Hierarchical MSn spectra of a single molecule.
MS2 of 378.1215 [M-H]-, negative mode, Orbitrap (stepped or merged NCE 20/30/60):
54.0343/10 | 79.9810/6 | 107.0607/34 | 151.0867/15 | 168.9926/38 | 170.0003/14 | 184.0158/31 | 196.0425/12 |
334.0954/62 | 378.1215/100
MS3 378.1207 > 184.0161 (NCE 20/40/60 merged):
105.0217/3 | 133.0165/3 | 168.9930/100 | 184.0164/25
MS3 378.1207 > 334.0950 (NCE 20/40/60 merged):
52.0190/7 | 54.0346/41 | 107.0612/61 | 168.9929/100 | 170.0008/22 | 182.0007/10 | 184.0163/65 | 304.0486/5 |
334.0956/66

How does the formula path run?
C18H21ClN3O4- -(C2H4O)-> C16H17ClN3O3-
Which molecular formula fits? C18H22ClN3O4. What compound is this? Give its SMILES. COc1cc(CNC(=O)c2n[nH]c3c2CC(C)OC3C)cc(Cl)c1OC.
